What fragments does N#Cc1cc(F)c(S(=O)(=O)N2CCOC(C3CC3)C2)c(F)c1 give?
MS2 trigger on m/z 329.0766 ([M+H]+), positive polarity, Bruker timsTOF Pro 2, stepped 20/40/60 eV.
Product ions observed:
Major (above 30% of base peak): 84.0454 [C4H6NO+], 287.0307 [C11H9F2N2O3S+]
Moderate (5-30%): 96.0815 [C6H10N+], 126.0155, 127.1009 [C7H13NO+], 154.0101, 201.9776 [C7H2F2NO2S+], 245.0197 [C9H7F2N2O2S+], 273.0153 [C10H7F2N2O3S+], 275.0311 [C10H9F2N2O3S+]
Minor (below 5%): 126.0924 [C7H12NO+], 138.0165 [C7H2F2N+]
